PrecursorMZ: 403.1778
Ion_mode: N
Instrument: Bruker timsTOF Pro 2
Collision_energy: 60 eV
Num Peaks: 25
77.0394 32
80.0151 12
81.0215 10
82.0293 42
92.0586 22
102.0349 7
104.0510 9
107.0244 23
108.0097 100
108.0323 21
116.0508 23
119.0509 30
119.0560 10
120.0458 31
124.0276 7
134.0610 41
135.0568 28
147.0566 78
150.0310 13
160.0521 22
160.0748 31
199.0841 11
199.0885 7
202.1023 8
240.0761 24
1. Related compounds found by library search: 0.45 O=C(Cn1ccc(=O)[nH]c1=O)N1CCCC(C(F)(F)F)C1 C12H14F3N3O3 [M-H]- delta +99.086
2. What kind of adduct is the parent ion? [M-H]-
3. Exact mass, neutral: 404.1848
4. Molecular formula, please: C23H24N4O3
5. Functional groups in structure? amide; lactam; benzene ring
6. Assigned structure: CC(CNC(=O)c1ccccc1)c1noc(C2CCN(Cc3ccccc3)C2=O)n1
